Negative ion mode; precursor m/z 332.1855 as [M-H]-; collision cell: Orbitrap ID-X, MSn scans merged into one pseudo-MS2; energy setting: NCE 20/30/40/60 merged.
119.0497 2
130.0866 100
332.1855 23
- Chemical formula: C19H27NO4
- Connectivity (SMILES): CCC(C)C(NC(=O)Cc1ccc2c(c1)CCC(C)(C)O2)C(=O)O
